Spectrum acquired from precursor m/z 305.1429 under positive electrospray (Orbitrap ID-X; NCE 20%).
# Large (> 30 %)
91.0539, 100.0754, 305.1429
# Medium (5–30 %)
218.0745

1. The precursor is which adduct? [M+H]+
2. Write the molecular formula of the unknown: C15H20N4OS
3. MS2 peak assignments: 218.0745 C11H12N3S+, 100.0754 C5H10NO+, 91.0539 C7H7+
4. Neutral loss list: C4H9NO (morpholine) to 218.0745
5. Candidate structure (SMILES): Cn1c(CN2CCOCC2)nnc1SCc1ccccc1
